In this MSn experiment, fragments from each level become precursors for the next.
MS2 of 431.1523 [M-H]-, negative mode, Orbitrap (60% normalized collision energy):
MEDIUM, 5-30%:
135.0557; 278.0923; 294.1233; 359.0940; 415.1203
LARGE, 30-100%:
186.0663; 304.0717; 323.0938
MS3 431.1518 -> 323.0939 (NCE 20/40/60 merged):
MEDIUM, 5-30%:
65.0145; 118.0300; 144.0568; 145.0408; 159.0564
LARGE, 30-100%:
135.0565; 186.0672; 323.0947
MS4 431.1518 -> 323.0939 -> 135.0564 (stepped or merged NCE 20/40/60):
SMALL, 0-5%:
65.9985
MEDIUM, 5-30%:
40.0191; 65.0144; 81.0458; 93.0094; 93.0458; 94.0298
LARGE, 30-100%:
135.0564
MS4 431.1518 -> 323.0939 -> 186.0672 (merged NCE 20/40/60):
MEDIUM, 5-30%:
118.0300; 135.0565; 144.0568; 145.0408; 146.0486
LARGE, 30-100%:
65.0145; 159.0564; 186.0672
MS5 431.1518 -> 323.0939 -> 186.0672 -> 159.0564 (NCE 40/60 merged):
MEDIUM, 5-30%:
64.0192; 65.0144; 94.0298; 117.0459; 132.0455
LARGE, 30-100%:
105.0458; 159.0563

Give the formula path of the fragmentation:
C24H20FN4O3- -(C4H9FO2)-> C20H11N4O- -(C10H3N)-> C10H8N3O- -(CHN)-> C9H7N2O-
Deduce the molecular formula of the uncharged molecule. C24H21FN4O3
Compound: N-(4-FLUOROPHENYL)-9-(4-METHOXYPHENYL)-8-OXO-4H,5H,6H,7H,8H,9H-PYRAZOLO[3,2-B]QUINAZOLINE-3-CARBOXAMIDE
What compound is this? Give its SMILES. c12c(C(=O)Nc3ccc(F)cc3)cnn1C(c1ccc(OC)cc1)C1=C(CCCC1=O)N2
